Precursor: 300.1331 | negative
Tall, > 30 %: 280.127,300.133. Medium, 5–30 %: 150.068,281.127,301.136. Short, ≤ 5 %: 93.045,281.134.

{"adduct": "[M-H]-", "candidate_formulas": "C14H18F3N3O (+0.6 ppm), C16H22ClF2N (-1.7 ppm), C9H16FN9O2 (-2.4 ppm), C12H23N5S2 (+3.0 ppm), C8H21ClFN7O2 (-8.5 ppm); 28 CHNOPSFCl formulas within 10 ppm", "formula": "C14H18F3N3O", "fragments": "280.127 C14H16F2N3O-, 150.068 C7H8N3O-", "groups": "amide; pyridine; trifluoromethyl", "smiles": "CNC(=O)c1cccnc1NC1CCCC(C(F)(F)F)C1", "instrument": "Bruker timsTOF Pro 2", "collision_energy": "20 eV", "ccs": "164.6"}
